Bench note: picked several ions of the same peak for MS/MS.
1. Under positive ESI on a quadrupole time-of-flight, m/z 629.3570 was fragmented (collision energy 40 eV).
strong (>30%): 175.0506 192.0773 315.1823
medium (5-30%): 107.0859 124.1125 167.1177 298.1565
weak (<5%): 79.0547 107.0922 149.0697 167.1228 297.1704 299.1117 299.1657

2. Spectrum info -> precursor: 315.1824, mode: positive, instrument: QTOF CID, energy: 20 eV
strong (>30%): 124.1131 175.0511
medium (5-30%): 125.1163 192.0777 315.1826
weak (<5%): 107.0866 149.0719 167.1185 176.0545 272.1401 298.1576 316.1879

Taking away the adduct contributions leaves 314.1749 from 629.3570 as [2M+H]+; 314.1751 from 315.1824 as [M+H]+.
What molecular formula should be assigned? C17H22N4O2
MS2 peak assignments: from the [M+H]+ precursor, 192.0777 C9H10N3O2+, 175.0511 C9H7N2O2+, 124.1131 C8H14N+, 107.0866 C8H11+
Q: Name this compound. N-{1-aminospiro[2.5]octan-6-yl}-3-(1-methyl-1H-pyrazol-4-yl)furan-2-carboxamide
Structure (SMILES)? Cn1cc(-c2ccoc2C(=O)NC2CCC3(CC2)CC3N)cn1
